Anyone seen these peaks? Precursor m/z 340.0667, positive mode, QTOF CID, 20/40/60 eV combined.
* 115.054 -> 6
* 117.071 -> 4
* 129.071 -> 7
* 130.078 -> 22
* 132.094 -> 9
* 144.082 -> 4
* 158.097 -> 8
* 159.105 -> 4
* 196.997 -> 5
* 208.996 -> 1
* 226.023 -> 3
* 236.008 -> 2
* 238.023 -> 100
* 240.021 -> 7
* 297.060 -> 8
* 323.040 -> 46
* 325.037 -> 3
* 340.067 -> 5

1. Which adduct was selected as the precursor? [M+H]+
2. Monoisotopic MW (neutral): 339.0582
3. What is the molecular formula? C14H18BrN3O2
4. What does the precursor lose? H3N (ammonia) to 323.040
5. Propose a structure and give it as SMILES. O=C(N)NC(=O)CCN1CCc2c(Br)cc(C)cc2C1
